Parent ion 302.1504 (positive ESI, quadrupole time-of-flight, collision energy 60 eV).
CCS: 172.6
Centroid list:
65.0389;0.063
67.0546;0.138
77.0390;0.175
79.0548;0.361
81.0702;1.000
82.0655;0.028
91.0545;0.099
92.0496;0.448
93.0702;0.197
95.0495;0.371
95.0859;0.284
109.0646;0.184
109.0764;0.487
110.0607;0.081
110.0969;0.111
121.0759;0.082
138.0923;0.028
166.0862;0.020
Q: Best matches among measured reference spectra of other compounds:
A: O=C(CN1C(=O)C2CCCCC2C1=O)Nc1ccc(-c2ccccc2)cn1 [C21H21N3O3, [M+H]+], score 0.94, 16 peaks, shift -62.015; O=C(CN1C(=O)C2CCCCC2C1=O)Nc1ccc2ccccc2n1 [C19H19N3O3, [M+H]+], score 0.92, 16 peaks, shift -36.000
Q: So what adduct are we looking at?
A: [M+H]+
Q: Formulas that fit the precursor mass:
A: C9H19N9OS (-0.7 ppm), C16H19N3O3 (+1.6 ppm), C13H20FN3O4 (-2.2 ppm); 31 CHNOPSFCl formulas within 10 ppm
Q: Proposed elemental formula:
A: C16H19N3O3
Q: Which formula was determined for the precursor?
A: C16H20N3O3+
Q: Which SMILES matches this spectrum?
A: C(=O)(CN1C(=O)C2CCCCC2C1=O)Nc1ccc(C)cn1
